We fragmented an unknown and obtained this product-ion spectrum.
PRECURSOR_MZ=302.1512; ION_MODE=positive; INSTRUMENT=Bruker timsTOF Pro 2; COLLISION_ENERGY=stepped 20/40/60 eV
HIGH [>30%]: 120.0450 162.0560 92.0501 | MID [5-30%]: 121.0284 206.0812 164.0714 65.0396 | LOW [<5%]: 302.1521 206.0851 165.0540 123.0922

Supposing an [M+H]+ ion, M works out to 302.1512 - 1.0073 = 301.1439 Da.
Candidates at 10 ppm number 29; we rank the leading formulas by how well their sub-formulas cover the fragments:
C10H20N7O2P +7.7 ppm, 100%
C16H19N3O3 +4.3 ppm, 99%
C11H20ClN7O +7.1 ppm, 99%
C9H16FN9O2 +9.4 ppm, 99%
Coverage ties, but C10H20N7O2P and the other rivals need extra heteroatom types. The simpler C16H19N3O3 is right (+4.3 ppm; RDBE 9).
Subformula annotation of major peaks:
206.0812 C11H12NO3+, loss of C5H8N2
162.0560 C9H8NO2+, loss of C7H12N2O
121.0284 C7H5O2+, loss of C9H15N3O
120.0450 C7H6NO+, loss of C9H14N2O2
92.0501 C6H6N+, loss of C10H14N2O3
What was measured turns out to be CC(=O)Nc1ccc(C(=O)OCCn2nc(C)cc2C)cc1, i.e. C16H19N3O3.
